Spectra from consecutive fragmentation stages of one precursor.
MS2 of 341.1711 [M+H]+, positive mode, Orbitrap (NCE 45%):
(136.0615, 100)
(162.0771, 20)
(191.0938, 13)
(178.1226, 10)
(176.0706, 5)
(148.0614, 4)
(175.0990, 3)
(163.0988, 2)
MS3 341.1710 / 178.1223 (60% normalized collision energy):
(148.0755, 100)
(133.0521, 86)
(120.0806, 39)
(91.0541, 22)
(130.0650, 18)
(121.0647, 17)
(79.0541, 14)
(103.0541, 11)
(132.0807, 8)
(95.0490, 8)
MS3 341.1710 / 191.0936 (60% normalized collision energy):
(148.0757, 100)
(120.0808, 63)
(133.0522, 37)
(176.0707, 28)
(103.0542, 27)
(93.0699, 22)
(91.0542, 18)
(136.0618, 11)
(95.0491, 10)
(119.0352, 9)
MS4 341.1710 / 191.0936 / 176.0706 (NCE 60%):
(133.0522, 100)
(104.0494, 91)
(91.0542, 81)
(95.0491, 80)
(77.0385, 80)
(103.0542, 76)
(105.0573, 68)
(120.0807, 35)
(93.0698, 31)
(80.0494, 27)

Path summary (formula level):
C17H21N6O2+, minus C6H5N5O gives C11H16NO+
1. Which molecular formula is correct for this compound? C17H20N6O2
2. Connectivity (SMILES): COc1c(C)ccc(NC(=O)C(C)n2cnc3c(N)ncnc32)c1C
